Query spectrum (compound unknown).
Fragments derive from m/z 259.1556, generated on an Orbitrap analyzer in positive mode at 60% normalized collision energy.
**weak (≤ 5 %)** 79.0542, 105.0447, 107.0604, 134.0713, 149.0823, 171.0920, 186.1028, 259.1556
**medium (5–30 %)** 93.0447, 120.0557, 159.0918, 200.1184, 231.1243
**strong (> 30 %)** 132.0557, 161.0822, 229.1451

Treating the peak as [M+H]+ leaves a neutral of 259.1556 - 1.0073 = 258.1483 Da.
5 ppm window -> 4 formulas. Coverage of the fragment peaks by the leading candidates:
C6H20ClFN8 -0.1 ppm, 9%
C14H18N4O +1.0 ppm, 100%
C14H26S2 +2.8 ppm, 10%
C11H19FN4O2 -3.4 ppm, 7%
Flag: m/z 161.0822 has no C14H26S2-derived formula; C14H18N4O gives C8H9N4+.
best_formula=C14H18N4O ppm_error=+1.0 rdbe=8
Product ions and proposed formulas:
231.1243 C12H15N4O+, loss of ethylene (C2H4)
229.1451 C13H17N4+, loss of formaldehyde (CH2O)
200.1184 C12H14N3+, loss of C2H5NO
161.0822 C8H9N4+, loss of C6H10O
149.0823 C7H9N4+, loss of C7H10O
132.0557 C7H6N3+, loss of C7H13NO
120.0557 C6H6N3+, loss of C8H13NO
Our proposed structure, Cc1nc(N2CCC3(CCO3)CC2)c2cc[nH]c2n1, matches the formula C14H18N4O.
